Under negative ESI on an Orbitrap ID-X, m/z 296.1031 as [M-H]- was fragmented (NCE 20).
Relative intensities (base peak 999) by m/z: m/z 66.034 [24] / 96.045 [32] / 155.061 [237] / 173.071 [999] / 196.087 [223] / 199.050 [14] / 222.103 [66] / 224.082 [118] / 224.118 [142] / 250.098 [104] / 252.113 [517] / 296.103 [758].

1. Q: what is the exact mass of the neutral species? 297.1113
2. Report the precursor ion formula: C16H14N3O3-
3. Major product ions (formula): 252.113 C15H14N3O-, 224.118 C14H14N3-, 224.082 C13H10N3O-, 196.087 C12H10N3-, 155.061 C10H7N2-
4. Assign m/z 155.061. C10H7N2-
5. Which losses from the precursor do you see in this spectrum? CO2 (carbon dioxide) to 252.113
6. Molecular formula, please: C16H15N3O3
7. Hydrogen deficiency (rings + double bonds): 11
8. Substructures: carboxylic acid; amide; benzene ring; pyrrolidine; pyrimidine
9. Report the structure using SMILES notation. O=C(O)C1CCCN1C(=O)c1ccc(-c2cncnc2)cc1
